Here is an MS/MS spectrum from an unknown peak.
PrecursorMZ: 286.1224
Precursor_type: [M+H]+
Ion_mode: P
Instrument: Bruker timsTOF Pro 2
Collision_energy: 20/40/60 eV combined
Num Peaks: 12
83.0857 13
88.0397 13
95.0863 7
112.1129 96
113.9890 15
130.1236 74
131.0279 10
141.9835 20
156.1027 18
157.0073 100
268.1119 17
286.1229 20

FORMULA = C12H19N3O3S
SMILES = OC1(C)CCCN(C(=O)Nc2ncc(OC)s2)CC1
